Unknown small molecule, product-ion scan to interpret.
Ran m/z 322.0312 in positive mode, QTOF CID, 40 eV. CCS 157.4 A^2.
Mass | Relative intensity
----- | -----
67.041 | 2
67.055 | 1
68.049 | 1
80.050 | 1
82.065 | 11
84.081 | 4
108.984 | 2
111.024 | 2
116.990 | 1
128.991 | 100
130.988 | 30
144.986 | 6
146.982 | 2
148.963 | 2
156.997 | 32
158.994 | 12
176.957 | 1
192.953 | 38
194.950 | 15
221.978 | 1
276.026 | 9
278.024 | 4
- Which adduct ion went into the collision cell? [M+H]+
- Give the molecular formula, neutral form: C12H13ClFNO4S
- Molecular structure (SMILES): CC1CCC(C(=O)O)N1S(=O)(=O)c1cc(F)ccc1Cl
